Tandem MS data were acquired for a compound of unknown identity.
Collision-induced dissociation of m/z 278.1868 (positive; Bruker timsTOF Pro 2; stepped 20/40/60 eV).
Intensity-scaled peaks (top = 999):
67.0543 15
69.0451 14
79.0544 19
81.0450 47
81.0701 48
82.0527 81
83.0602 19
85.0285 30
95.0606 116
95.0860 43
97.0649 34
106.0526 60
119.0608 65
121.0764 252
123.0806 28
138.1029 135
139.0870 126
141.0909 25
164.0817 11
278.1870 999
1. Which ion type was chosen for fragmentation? [M+H]+
2. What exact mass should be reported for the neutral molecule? 277.1790
3. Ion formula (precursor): C15H24N3O2+
4. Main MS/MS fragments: 138.1029 C7H12N3+, 121.0764 C7H9N2+, 95.0606 C5H7N2+
5. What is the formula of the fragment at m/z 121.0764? C7H9N2+
6. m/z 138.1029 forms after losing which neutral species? C8H12O2
7. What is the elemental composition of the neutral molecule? C15H23N3O2
8. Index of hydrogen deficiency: 6
9. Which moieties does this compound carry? amide; imidazole
10. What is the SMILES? O=C(CCC1CCCCO1)NC1CCc2nccn2C1
